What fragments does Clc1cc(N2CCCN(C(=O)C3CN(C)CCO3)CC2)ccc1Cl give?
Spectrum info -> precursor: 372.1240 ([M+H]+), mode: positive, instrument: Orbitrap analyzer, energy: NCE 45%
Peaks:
Tall: 100.0753 [C5H10NO+]
Medium: 70.0648 [C4H8N+] / 72.0804 [C4H10N+]
Short: 245.0606 [C11H15Cl2N2+] / 372.1237 [C17H24Cl2N3O2+] / 102.0909 [C5H12NO+] / 58.0649 [C3H8N+]
